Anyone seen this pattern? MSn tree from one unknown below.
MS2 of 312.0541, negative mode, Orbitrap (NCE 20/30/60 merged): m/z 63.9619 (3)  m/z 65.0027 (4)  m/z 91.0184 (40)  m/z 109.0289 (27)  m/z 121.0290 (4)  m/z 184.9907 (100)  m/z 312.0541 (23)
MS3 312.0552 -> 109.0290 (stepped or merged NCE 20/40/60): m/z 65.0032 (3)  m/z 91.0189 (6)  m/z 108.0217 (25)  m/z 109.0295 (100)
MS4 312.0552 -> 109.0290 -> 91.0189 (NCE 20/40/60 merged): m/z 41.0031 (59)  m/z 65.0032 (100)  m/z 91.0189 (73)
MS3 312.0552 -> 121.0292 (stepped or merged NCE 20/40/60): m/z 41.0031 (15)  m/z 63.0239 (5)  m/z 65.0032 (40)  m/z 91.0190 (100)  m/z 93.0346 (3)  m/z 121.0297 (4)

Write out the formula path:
C13H14NO6S- -(C7H9NO4S)-> C6H5O2- -(H2O)-> C6H3O-
C13H14NO6S- -(C6H9NO4S)-> C7H5O2-
Name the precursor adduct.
[M-H]-
Anyone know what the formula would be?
C13H15NO6S
Top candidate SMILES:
CC1CCC(C(=O)O)N1S(=O)(=O)c1ccc2c(c1)OCO2
